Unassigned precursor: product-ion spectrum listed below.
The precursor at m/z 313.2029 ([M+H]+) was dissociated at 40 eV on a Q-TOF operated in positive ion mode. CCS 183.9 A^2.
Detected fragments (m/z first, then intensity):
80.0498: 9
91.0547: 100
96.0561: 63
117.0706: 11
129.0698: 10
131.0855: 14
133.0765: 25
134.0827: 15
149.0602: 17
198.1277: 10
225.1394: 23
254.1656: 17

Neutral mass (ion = [M+H]+): 313.2029 - 1.0073 = 312.1956 Da.
10 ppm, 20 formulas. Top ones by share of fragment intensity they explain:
C15H25FN4O2 -1.7 ppm, 87%
C18H24N4O +2.0 ppm, 100%
C16H29N2O2P -3.3 ppm, 87%
C11H21FN10 +6.9 ppm, 94%
C15H28N4OS -8.8 ppm, 81%
The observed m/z 149.0602 matches C7H7N3O+, which is contained in C18H24N4O and absent from C11H21FN10.
Preferred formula C18H24N4O -- +2.0 ppm, RDBE 9, strongest fragment support.
Proposed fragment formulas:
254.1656 C16H20N3+, loss of C2H5NO
225.1394 C15H17N2+, loss of C3H8N2O
149.0602 C7H7N3O+, loss of C11H18N
134.0827 C8H10N2+, loss of C10H15N2O
133.0765 C8H9N2+, loss of C10H16N2O
96.0561 C4H6N3+, loss of C14H19NO
91.0547 C7H7+, loss of C11H18N4O; benzyl/tropylium
Pieces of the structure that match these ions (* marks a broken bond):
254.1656 *Cn1cc(NC2CCC(Cc3ccccc3)C2)cn1
96.0561 *Cn1cc(N*)cn1
91.0547 *Cc1ccccc1
It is 2-{4-[(3-benzylcyclopentyl)amino]-1H-pyrazol-1-yl}-N-methylacetamide, C18H24N4O; SMILES string CNC(=O)Cn1cc(NC2CCC(Cc3ccccc3)C2)cn1.
